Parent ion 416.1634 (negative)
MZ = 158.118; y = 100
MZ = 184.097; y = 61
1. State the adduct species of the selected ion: [M+Cl]-
2. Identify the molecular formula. C23H27NO4
3. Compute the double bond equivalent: 11
4. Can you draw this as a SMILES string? CCCCCCC(NC(=O)OCC1c2ccccc2-c2ccccc21)C(=O)O
5. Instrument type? Orbitrap ID-X
6. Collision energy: NCE 20
